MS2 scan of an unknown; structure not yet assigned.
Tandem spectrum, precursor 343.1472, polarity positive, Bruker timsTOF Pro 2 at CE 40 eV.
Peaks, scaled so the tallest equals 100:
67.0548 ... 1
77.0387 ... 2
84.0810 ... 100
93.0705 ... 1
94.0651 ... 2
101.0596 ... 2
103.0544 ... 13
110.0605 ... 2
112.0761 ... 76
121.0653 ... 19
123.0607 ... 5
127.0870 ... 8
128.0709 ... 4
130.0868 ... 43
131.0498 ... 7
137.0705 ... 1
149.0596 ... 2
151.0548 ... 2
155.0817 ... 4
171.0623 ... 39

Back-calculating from [M+H]+, 343.1472 - 1.0073 yields a neutral mass of 342.1399 Da.
A 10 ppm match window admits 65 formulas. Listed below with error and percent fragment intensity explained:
C9H20F2N8O2S +0.4 ppm, 93%
C16H20F2N2O4 +2.4 ppm, 98%
C16H23FN2O3S -4.1 ppm, 86%
C10H21F2N6O3P +5.4 ppm, 96%
C19H19FN2O3 +5.7 ppm, 87%
Coverage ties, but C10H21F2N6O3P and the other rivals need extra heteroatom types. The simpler C16H20F2N2O4 is right (+2.4 ppm; RDBE 7).
Fragment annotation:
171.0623 C9H9F2O+, loss of C7H12N2O3
130.0868 C6H12NO2+, loss of C10H9F2NO2
121.0653 C8H9O+, loss of C8H12F2N2O3
112.0761 C6H10NO+, loss of C10H11F2NO3
84.0810 C5H10N+, loss of C11H11F2NO4; tetrahydropyridinium (piperidine type)
Parts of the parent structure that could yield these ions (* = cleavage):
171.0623 *C(C)c1cccc(OC(F)F)c1
130.0868 *N1CCCC(C(=O)O)C1
121.0653 *Oc1cccc(C(*)C)c1
84.0810 *C1CCCN(*)C1
The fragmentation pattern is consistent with CC(NC(=O)N1CCCC(C(=O)O)C1)c1cccc(OC(F)F)c1, formula C16H20F2N2O4.
